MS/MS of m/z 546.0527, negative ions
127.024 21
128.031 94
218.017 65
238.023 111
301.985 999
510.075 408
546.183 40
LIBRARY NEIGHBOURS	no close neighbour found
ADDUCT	[M+Cl]-
NEUTRAL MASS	511.0832
FORMULA	C24H21ClF3NO4S
CLASS	Benzenoids > Benzene and substituted derivatives > Sulfanilides
GROUPS	carboxylic acid; aniline nitrogen; sulfonamide; benzene ring; aryl fluoride; aryl chloride
SMILES	OC(=O)CCCc1cc(F)ccc1C(C)N(c1cc(F)ccc1F)S(=O)(=O)c1ccc(Cl)cc1
INSTRUMENT	Orbitrap ID-X
COLLISION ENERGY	merged NCE 15/20/60
